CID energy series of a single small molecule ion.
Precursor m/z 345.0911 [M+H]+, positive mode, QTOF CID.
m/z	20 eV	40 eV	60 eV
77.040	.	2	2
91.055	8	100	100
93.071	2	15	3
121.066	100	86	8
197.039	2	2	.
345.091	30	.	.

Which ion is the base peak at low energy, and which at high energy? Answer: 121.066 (C8H9O+) and 91.055 (C7H7+), respectively.
{"formula": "C17H16N2O4S", "smiles": "COc1ccccc1Cc1nc(-c2ccc(S(C)(=O)=O)cc2)no1"}
